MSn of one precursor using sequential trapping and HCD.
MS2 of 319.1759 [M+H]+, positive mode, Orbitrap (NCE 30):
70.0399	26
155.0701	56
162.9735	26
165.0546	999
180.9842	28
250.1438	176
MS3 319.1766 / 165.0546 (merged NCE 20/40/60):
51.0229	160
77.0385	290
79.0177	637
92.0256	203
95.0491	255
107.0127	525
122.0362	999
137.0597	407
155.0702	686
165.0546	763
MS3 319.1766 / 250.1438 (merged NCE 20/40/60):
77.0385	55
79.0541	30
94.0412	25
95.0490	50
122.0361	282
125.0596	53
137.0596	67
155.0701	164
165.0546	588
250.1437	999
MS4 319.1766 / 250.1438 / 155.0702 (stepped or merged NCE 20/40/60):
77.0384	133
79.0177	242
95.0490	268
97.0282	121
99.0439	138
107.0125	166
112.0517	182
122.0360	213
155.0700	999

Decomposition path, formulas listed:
C16H23N4O3+, minus C7H14N4 gives C9H9O3+
C16H23N4O3+, minus C2H3N3 gives C14H20NO3+
Which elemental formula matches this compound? C16H22N4O3. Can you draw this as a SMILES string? COc1cc(OC)cc(C(=O)NC(Cn2nccn2)C(C)C)c1.
